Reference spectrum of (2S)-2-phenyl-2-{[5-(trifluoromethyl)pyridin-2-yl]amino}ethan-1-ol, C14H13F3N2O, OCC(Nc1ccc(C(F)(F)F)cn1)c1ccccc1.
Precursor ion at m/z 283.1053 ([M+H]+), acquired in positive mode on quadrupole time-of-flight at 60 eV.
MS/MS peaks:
major at m/z 77.039	103.055	146.022 [C6H3F3N+].
moderate at m/z 91.055 [C7H7+]	102.047 [C8H6+]	126.016	143.043	163.049 [C6H6F3N2+].
minor at m/z 75.005	79.055	123.036	164.033.
